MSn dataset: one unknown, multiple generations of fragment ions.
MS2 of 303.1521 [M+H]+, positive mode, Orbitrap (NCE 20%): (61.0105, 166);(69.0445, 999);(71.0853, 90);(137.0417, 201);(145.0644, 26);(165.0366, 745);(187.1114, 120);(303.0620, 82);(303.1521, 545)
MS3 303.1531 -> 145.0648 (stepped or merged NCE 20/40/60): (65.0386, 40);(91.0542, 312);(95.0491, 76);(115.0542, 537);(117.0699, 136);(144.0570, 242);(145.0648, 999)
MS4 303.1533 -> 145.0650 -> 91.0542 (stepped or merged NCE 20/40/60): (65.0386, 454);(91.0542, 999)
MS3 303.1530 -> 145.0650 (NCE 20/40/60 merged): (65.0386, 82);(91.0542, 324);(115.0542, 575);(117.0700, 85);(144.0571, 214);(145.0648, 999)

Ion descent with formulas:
C17H23N2OS+ -(C7H14N2S)-> C10H9O+ -(C3H2O)-> C7H7+
1. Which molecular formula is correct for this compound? C17H22N2OS
2. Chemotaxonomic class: Benzenoids / Phenol ethers
3. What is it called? Neticonazole
4. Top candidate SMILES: c1ccc(C(=CSC)n2ccnc2)c(OCCCCC)c1
